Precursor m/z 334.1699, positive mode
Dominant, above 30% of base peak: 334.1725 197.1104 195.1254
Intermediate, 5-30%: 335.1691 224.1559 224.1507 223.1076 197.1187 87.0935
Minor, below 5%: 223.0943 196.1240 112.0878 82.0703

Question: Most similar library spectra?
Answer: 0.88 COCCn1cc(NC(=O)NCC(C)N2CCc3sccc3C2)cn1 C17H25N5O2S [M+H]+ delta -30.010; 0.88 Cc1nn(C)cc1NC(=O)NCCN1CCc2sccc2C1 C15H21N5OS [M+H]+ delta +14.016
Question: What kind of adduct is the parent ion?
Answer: [M+H]+
Question: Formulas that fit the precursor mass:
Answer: C16H23N5OS (+0.9 ppm), C14H25FN3O3P (+2.6 ppm), C12H23N5O6 (-6.6 ppm), C8H19F4N9O (-6.7 ppm), C10H23ClF3N7 (-8.8 ppm); 32 CHNOPSFCl formulas within 10 ppm
Question: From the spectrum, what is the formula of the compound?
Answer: C16H23N5OS
Question: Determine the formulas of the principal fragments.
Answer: 224.1507 C10H18N5O+; 197.1104 C10H17N2S+; 195.1254 C9H15N4O+; 112.0878 C5H10N3+; 87.0935 C4H11N2+
Question: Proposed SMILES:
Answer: CCn1cc(NC(=O)NCC(C)N2CCc3sccc3C2)cn1
Question: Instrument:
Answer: Bruker timsTOF Pro 2
Question: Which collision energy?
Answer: 20 eV
Question: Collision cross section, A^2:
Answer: 184.8
